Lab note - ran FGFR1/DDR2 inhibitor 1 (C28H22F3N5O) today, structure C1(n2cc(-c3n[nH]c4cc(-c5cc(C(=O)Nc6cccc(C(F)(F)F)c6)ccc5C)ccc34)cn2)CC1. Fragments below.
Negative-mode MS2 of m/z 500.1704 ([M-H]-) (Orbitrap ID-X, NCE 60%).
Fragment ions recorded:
{"mz": [160.037, 166.010, 186.017],
 "RelativeIntensity": [69, 27, 100],
 "annotation": ["C7H5F3N-", "C8H2F2NO-", ""]}
